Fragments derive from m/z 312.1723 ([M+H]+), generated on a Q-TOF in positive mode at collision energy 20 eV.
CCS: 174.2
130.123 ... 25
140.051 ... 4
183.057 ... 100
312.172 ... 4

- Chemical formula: C15H22FN3O3
- Fragment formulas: 183.057 C8H8FN2O2+, 140.051 C7H7FNO+, 130.123 C7H16NO+
- Canonical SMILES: CCC1CN(C(=O)NCc2nccc(OC)c2F)CCCO1
